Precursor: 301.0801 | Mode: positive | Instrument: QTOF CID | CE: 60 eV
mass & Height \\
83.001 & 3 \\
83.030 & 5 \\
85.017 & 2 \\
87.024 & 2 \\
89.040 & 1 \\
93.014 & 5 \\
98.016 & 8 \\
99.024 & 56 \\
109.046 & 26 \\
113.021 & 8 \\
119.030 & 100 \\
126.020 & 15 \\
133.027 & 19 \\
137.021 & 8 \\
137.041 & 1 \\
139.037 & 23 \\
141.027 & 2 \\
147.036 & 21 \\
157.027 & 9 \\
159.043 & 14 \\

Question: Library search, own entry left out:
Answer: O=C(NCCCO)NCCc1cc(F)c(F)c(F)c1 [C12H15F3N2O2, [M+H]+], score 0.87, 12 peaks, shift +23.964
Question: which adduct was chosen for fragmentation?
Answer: [M+H]+
Question: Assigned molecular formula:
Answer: C13H11F3N2O3
Question: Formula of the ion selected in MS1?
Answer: C13H12F3N2O3+
Question: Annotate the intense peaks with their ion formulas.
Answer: 159.043 C8H6F3+, 157.027 C8H4F3+, 133.027 C6H4F3+, 126.020 C5H4NO3+
Question: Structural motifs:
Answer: amide, methoxy, benzene ring, aryl fluoride
Question: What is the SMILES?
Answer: COc1cc(C(=O)NC(C)c2cc(F)c(F)c(F)c2)on1
Question: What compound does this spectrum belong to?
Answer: 3-methoxy-N-[1-(3,4,5-trifluorophenyl)ethyl]-1,2-oxazole-5-carboxamide
